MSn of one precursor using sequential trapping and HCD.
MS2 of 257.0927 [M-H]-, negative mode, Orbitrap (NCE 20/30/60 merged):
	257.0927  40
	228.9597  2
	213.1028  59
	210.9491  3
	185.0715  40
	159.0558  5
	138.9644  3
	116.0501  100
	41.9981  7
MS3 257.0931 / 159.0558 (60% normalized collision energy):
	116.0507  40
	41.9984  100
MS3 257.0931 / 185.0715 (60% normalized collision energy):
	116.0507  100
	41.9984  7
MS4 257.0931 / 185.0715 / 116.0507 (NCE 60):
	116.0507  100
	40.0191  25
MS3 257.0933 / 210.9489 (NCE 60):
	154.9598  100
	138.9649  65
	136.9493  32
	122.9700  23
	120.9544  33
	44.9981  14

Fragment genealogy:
C14H13N2O3-, minus C5H6O2 gives C9H7N2O-
C14H13N2O3-, minus C3H4O2 gives C11H9N2O-, minus C3H3NO gives C8H6N-
MolecularFormula: C14H14N2O3
What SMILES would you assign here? O=C(NC1(C(=O)O)CCC1)c1cc2ccccc2[nH]1
Name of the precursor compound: 1-(1H-indole-2-amido)cyclobutane-1-carboxylic acid
